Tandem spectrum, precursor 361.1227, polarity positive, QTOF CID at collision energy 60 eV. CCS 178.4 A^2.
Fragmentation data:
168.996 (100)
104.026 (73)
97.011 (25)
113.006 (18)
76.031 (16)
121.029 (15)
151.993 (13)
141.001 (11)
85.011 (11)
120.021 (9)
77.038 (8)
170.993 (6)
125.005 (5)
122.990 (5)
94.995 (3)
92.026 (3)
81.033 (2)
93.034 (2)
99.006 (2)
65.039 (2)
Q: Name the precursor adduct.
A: [M+H]+
Q: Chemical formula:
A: C18H20N2O4S
Q: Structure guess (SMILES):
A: CCNC(=O)c1cccc(NC(=O)c2ccccc2S(=O)(=O)CC)c1
Q: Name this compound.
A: 3-[2-(ethanesulfonyl)benzamido]-N-ethylbenzamide
